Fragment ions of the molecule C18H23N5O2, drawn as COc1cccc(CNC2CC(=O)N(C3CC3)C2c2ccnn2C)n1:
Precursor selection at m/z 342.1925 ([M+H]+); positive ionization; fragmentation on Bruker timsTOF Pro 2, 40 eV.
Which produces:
Major [above 30% of base peak]:
121.076,122.061,176.119
Moderate [5-30%]:
94.066,139.087,147.080,148.088,204.114
Ion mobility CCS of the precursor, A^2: 178.0
